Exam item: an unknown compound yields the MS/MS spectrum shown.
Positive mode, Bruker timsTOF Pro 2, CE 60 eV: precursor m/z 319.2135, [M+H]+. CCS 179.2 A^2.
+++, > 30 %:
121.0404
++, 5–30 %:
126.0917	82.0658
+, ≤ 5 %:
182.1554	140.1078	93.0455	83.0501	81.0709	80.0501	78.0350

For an [M+H]+ ion, the uncharged species has mass 319.2135 - 1.0073 = 318.2062 Da.
Even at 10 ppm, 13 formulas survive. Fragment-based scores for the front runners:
C10H26N10S -0.1 ppm, 96%
C14H27FN4O3 -1.6 ppm, 100%
C17H26N4O2 +2.0 ppm, 100%
C12H27ClN8 +4.7 ppm, 92%
C10H23FN10O +6.9 ppm, 32%
Tied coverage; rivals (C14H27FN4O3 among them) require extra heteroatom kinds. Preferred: C17H26N4O2, +2.0 ppm, RDBE 7.
Can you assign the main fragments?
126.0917 C7H12NO+, loss of C10H15N3O
121.0404 C6H5N2O+, loss of C11H22N2O
93.0455 C5H5N2+, loss of C12H22N2O2
83.0501 C5H7O+, loss of C12H20N4O
82.0658 C5H8N+, loss of C12H19N3O2
Final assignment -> 4-{[methyl(propan-2-yl)carbamoyl]methyl}-N-(pyridin-4-yl)piperidine-1-carboxamide, C17H26N4O2, CC(C)N(C)C(=O)CC1CCN(C(=O)Nc2ccncc2)CC1
